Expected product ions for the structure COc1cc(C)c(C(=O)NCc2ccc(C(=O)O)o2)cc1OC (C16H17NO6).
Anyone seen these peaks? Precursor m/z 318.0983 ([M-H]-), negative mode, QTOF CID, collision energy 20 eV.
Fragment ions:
96.045;0.05 [C5H6NO-]
122.025;0.08 [C6H4NO2-]
194.082;0.54 [C10H12NO3-]
215.095;0.07 [C13H13NO2-]
217.087;0.03
218.083;0.02
229.037;0.02
230.119;0.03 [C14H16NO2-]
241.075;0.14
244.062;0.82 [C13H10NO4-]
246.114;0.04 [C14H16NO3-]
256.098;0.07 [C15H14NO3-]
258.077;0.06 [C14H12NO4-]
259.086;0.35 [C14H13NO4-]
274.108;1.00 [C15H16NO4-]
318.099;0.04 [C16H16NO6-]
CCS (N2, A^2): 178.4
